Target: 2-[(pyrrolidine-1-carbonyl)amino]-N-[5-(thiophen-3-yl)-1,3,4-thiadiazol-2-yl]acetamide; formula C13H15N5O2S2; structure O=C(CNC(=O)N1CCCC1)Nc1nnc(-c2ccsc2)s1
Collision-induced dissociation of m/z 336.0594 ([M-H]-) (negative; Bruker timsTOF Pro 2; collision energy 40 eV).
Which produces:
strong (>30%): 264.986 181.986 124.015
medium (5-30%): 195.089
Ion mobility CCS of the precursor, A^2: 184.8
